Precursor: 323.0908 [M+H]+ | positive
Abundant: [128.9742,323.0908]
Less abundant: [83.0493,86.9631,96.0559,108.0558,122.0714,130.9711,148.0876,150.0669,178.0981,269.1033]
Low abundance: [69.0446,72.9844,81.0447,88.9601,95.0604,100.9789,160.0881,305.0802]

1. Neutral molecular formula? C14H15ClN4O3
2. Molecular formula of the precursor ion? C14H16ClN4O3+
3. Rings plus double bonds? 9
4. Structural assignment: O=C(NC1CCOCC1Nc1ccncn1)c1ccoc1Cl
5. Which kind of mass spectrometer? Bruker timsTOF Pro 2
6. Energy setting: 20/40/60 eV combined
7. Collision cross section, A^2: 173.9
